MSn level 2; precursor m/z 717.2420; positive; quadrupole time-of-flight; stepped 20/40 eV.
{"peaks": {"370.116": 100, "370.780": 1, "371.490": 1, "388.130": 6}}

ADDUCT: [2M+Na]+
FORMULA: C20H17N3O3
FRAGMENTS: 370.116 C20H17N3NaO3+
RDBE: 14
